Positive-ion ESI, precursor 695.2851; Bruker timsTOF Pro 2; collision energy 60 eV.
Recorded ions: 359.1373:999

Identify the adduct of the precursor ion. [2M+Na]+
Candidate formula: C20H20N2O3
